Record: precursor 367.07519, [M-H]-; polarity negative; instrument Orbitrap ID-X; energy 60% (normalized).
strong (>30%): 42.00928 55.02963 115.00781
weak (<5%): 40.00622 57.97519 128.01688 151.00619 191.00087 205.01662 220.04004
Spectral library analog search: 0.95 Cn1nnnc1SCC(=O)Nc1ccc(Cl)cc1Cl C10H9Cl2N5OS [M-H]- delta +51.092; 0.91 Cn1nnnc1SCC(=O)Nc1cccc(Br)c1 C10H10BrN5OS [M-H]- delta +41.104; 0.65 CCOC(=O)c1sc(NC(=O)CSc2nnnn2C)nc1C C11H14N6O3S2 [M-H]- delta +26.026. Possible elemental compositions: C14H17ClN6O2S (+0.7 ppm), C10H18FN6O4PS (-2.0 ppm), C13H18ClF5O4 (+3.0 ppm), C12H22ClN4O3PS (-3.8 ppm), C8H17F4N6O2PS (+4.7 ppm); 79 CHNOPSFCl formulas within 5 ppm. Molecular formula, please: C14H17ClN6O2S. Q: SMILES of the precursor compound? n1nnc(SCC(=O)Nc2cc(Cl)ccc2N2CCOCC2)n1C. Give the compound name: N-[5-chloro-2-(morpholin-4-yl)phenyl]-2-[(1-methyl-1H-tetrazol-5-yl)sulfanyl]acetamide.
